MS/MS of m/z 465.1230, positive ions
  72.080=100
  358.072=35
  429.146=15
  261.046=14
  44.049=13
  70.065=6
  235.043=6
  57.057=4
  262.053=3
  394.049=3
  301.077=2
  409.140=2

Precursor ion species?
[M+H]+
Anyone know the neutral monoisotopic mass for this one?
464.1151
Determine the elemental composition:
C18H18ClF5N6O
Major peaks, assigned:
429.146 C18H18F5N6O+; 358.072 C14H9F5N5O+; 262.053 C11H6F2N5O+; 72.080 C4H10N+; 70.065 C4H8N+; 57.057 C3H7N+; 44.049 C2H6N+
Losses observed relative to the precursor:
ClH (hydrogen chloride) to 429.146
What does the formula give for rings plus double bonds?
10
Putative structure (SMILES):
CNCCCOc1cc(F)c(-c2c(Cl)nc3ncnn3c2NC(C)C(F)(F)F)c(F)c1
What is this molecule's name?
Cevipabulin
Which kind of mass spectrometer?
Orbitrap ID-X
Which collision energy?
NCE 45%
